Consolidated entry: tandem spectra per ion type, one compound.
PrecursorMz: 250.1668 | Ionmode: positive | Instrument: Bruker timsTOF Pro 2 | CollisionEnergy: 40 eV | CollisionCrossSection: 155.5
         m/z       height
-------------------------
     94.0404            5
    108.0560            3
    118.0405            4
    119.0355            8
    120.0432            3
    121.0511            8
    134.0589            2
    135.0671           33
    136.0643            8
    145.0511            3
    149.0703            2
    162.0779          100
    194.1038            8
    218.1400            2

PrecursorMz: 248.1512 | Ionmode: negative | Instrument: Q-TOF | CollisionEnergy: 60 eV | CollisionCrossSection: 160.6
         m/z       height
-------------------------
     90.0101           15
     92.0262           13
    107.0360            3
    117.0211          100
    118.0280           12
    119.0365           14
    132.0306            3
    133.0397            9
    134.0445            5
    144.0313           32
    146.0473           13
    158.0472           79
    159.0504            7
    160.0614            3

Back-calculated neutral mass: 249.1595 from 250.1668 as [M+H]+, 249.1585 from 248.1512 as [M-H]-.
Q: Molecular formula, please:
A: C12H19N5O
Q: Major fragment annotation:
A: from the [M+H]+ precursor, 194.1038 C8H12N5O+, 162.0779 C7H8N5+, 121.0511 C5H5N4+, 119.0355 C5H3N4+
Q: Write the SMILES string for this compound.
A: COCCN(CC(C)C)c1ncnc2nc[nH]c12
Q: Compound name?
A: N-(2-methoxyethyl)-N-(2-methylpropyl)-7H-purin-6-amine
